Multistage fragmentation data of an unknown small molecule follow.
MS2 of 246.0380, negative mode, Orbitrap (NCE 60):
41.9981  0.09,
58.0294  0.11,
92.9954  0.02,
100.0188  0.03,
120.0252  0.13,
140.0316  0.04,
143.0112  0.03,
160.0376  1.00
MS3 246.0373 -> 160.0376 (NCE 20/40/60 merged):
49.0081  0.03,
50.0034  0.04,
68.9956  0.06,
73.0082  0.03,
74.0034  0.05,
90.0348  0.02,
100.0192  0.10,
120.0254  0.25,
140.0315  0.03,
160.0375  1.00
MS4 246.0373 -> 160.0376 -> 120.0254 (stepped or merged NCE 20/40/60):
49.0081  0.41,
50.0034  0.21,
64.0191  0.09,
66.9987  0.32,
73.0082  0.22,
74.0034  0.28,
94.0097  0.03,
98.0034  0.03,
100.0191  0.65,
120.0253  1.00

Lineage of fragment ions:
C10H7F3NO3- -(C3H2O3)-> C7H5F3N- -(F2H2)-> C7H3FN-
- Which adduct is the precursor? [M-H]-
- Formula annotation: C10H8F3NO3
- Top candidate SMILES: CC(=O)Nc1cc(C(=O)O)cc(C(F)(F)F)c1
